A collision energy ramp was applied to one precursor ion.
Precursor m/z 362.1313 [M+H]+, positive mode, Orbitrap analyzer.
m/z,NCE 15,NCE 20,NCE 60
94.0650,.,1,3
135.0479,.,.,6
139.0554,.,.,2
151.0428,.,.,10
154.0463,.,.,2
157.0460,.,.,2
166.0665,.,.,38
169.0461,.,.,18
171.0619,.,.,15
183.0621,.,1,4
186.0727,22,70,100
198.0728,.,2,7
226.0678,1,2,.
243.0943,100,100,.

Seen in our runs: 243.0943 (C11H13F2N2O2+) tops the low-energy scan, 186.0727 (C9H10F2NO+) tops the high-energy scan.
1. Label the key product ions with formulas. 243.0943 C11H13F2N2O2+, 186.0727 C9H10F2NO+, 171.0619 C9H9F2O+, 169.0461 C9H7F2O+, 166.0665 C9H9FNO+, 151.0428 C8H6FNO+
2. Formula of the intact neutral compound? C18H17F2N3O3
3. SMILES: COc1cc(F)c(C2CNC(=O)C2NC(=O)Nc2ccccc2)c(F)c1
